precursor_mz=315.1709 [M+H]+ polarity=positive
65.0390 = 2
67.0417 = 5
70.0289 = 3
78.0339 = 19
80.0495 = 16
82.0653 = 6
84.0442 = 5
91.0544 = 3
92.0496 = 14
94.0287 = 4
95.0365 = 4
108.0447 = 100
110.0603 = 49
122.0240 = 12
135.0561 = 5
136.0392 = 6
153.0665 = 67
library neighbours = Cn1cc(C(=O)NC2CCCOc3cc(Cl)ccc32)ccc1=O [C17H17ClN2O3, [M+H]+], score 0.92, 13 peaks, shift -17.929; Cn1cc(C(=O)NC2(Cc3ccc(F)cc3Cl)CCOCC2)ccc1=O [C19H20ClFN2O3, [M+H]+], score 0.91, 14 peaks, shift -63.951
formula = C18H22N2O3
fragments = 153.0665 C7H9N2O2+, 110.0603 C6H8NO+, 108.0447 C6H6NO+, 80.0495 C5H6N+, 78.0339 C5H4N+
name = N-[1-(2-methoxyphenyl)-2-methylpropan-2-yl]-1-methyl-6-oxo-1,6-dihydropyridine-3-carboxamide
smiles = COc1ccccc1CC(C)(C)NC(=O)c1ccc(=O)n(C)c1
instrument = Bruker timsTOF Pro 2
collision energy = 60 eV
ccs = 179.5
